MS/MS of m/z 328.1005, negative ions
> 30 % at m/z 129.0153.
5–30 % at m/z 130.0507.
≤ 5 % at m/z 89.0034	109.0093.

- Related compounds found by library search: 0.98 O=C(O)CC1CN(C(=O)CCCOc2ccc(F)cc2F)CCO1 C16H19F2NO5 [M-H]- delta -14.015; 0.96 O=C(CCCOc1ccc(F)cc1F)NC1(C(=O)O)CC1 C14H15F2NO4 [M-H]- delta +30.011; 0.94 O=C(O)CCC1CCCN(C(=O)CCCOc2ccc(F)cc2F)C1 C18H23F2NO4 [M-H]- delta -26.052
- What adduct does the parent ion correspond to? [M-H]-
- Write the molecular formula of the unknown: C15H17F2NO5
- Peak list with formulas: 130.0507 C5H8NO3-, 129.0153 C6H3F2O-, 109.0093 C6H2FO-, 89.0034 C6HO-
- Annotation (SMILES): O=C(O)C1COCCN1C(=O)CCCOc1ccc(F)cc1F
- State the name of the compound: 4-[4-(2,4-difluorophenoxy)butanoyl]morpholine-3-carboxylic acid
- Instrument: Bruker timsTOF Pro 2
- Energy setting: 40 eV
- Collision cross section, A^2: 172.9
